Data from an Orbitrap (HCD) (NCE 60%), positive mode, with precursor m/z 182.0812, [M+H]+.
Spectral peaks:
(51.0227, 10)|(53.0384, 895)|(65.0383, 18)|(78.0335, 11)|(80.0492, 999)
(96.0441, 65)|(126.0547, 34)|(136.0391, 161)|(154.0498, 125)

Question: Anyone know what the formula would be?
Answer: C9H11NO3
Question: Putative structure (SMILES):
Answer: CCOc1nccc(C)c1C(=O)O
